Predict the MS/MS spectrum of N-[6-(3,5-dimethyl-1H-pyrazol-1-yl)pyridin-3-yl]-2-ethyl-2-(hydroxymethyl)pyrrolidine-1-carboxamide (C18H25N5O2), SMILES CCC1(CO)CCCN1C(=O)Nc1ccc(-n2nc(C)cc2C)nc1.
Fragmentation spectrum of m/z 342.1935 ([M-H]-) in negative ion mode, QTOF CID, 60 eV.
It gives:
172.0751 100
132.0565 52 C7H6N3-
107.0483 26 C7H7O-
187.0990 25 C10H11N4-
157.0518 17
131.0486 17
146.0719 16 C8H8N3-
118.0403 5 C6H4N3-
80.0494 3 C5H6N-
